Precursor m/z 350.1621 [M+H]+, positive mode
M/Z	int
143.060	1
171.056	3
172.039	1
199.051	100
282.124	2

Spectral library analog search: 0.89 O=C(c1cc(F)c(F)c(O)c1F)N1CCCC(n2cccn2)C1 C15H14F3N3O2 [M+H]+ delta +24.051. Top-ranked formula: C19H19N5O2. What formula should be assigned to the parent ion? C19H20N5O2+. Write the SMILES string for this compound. C1(n2cccn2)CCCN(C(=O)c2cccnc2Oc2cccnc2)C1. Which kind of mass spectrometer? Bruker timsTOF Pro 2. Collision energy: 40 eV. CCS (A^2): 178.9.
